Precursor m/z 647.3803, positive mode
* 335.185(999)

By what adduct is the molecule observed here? [2M+Na]+. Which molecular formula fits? C18H24N4O. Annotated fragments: 335.185 C18H24N4NaO+. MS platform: Bruker timsTOF Pro 2. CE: 60 eV. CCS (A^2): 263.4.
